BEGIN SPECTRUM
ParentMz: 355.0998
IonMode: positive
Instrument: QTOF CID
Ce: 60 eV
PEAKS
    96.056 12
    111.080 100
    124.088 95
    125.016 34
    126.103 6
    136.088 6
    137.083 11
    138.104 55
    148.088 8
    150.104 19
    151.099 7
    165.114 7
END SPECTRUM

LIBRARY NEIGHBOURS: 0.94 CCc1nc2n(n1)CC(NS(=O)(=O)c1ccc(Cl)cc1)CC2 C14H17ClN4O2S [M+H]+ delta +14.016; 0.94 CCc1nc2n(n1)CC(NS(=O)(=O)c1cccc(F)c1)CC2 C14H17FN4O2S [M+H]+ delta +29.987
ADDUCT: [M+H]+
FORMULA: C15H19ClN4O2S
FRAGMENTS: 138.104 C7H12N3+, 125.016 C7H6Cl+, 124.088 C6H10N3+
DIAGNOSTIC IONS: 125.016 = chlorobenzyl
RDBE: 8
SMILES: c1(Cl)cccc(S(=O)(=O)NC2CCc3nc(CC)nn3C2)c1C
